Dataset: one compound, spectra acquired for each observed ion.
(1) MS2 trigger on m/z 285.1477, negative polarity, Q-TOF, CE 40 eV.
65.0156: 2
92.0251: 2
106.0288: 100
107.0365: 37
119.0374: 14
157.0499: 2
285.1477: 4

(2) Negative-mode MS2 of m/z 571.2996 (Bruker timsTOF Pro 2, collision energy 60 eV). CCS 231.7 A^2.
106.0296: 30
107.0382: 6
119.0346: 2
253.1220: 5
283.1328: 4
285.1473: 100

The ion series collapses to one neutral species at 286.1550 from 285.1477 as [M-H]-, 286.1534 from 571.2996 as [2M-H]-.
{"formula": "C14H18N6O", "fragments": "from the [2M-H]- precursor, 285.1473 C14H17N6O-; 253.1220 C13H13N6-; 107.0382 C4H3N4-; 106.0296 C6H4NO-", "smiles": "C1CC(CNc2[nH]ncc2C#N)C(c2cnn(CC)c2)O1"}
